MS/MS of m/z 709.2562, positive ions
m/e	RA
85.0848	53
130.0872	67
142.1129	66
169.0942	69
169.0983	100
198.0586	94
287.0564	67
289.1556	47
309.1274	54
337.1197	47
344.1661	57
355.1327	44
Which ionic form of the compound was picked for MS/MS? [2M+H]+. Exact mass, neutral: 354.1249. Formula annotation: C16H22N2O5S. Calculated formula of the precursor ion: C32H45N4O10S2+. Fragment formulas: 198.0586 C9H12NO2S+, 130.0872 C6H12NO2+. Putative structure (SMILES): CNS(=O)(=O)c1ccc(CCC(=O)N2CCCC(C(=O)O)C2)cc1. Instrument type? Bruker timsTOF Pro 2. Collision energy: 60 eV. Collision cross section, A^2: 245.6.
